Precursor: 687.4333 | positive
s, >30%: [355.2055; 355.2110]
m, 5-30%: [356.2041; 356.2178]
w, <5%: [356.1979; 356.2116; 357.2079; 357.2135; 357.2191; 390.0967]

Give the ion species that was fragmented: [2M+Na]+
Deduce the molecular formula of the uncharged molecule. C18H28N4O2
Precursor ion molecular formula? C36H56N8NaO4+
Label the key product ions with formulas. 355.2110 C18H28N4NaO2+
Which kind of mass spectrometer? Bruker timsTOF Pro 2
Which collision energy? 20 eV
CCS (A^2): 255.4
